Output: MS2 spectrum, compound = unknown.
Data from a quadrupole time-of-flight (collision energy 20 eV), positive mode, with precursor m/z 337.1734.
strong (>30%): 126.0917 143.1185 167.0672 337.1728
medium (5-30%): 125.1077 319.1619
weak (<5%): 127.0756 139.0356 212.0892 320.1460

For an [M+H]+ ion, the uncharged species has mass 337.1734 - 1.0073 = 336.1661 Da.
Of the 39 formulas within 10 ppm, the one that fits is C18H22F2N2O2 (+3.5 ppm, RDBE 8).
Fragment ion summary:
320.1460 C18H20F2NO2+, loss of ammonia (H3N)
319.1619 C18H21F2N2O+, loss of water (H2O)
212.0892 C11H12F2NO+, loss of C7H11NO
167.0672 C10H9F2+, loss of C8H14N2O2
143.1185 C7H15N2O+, loss of C11H8F2O
126.0917 C7H12NO+, loss of C11H11F2NO
125.1077 C7H13N2+, loss of C11H10F2O2
Substructure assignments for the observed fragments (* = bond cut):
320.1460 *C(=O)CCC(NC(=O)C1(c2ccc(F)cc2F)CCC1)C(*)(C)C
212.0892 *NC(=O)C1(c2ccc(F)cc2F)CCC1
167.0672 *C1(c2ccc(F)cc2F)CCC1
143.1185 *NC1CCC(=O)NC1(C)C
Output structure C1CCC1(C(=O)NC1CCC(=O)NC1(C)C)c1ccc(F)cc1F, formula C18H22F2N2O2.
